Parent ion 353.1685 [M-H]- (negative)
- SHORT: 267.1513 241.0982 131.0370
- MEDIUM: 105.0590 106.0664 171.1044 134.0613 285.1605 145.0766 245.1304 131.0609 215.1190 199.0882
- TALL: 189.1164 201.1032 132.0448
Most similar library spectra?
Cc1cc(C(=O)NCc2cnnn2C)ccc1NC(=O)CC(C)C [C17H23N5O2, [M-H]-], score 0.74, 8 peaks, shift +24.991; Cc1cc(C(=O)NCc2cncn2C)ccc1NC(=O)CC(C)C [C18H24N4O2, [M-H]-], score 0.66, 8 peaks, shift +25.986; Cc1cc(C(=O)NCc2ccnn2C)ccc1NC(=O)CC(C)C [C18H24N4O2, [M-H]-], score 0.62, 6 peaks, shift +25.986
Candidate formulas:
C13H30N4O3S2 (-0.4 ppm), C18H24F2N2O3 (+0.8 ppm), C13H22N8O4 (-1.8 ppm), C21H23FN2O2 (+4.0 ppm), C16H32ClO4P (+8.8 ppm); 48 CHNOPSFCl formulas within 10 ppm
Which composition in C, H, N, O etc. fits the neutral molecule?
C18H24F2N2O3
What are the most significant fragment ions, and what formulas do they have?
201.1032 C12H13N2O-; 189.1164 C12H15NO-; 132.0448 C8H6NO-
Suggested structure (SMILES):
Cc1cc(C(=O)N2CCC(OC(F)F)C2)ccc1NC(=O)CC(C)C
Chemical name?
N-{4-[(3S)-3-(difluoromethoxy)pyrrolidine-1-carbonyl]-2-methylphenyl}-3-methylbutanamide
MS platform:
Bruker timsTOF Pro 2
Which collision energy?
60 eV
Collision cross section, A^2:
194.9
